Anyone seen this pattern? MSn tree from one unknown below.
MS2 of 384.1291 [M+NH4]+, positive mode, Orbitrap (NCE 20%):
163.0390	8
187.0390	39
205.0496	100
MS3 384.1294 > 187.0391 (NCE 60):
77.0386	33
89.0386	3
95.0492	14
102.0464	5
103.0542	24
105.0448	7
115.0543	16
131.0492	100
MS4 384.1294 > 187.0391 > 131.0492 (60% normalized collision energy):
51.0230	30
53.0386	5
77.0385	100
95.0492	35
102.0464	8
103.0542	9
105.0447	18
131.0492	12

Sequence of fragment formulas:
C17H22NO9+ -(C6H15NO6)-> C11H7O3+ -(C2O2)-> C9H7O+
- Which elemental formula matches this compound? C17H18O9
- Canonical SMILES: O=C(O)C=Cc1ccc2occc2c1OC1OC(CO)C(O)C(O)C1O
